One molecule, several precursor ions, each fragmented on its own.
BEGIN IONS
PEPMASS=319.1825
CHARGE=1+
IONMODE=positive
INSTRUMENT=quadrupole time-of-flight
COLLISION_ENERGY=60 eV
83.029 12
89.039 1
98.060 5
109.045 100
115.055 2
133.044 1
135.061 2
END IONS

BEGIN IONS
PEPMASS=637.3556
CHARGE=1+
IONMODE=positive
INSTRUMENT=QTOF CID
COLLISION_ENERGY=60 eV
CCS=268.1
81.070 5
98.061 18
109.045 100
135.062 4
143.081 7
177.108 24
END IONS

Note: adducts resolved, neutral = 318.1752 from 319.1825 as [M+H]+; 318.1742 from 637.3556 as [2M+H]+.
1. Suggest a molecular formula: C18H23FN2O2
2. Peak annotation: from the [M+H]+ precursor, 109.045 C7H6F+; 98.060 C5H8NO+
3. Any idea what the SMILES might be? c1cc(F)ccc1C(NC(=O)C1CCC(=O)N1C)C1CCCC1
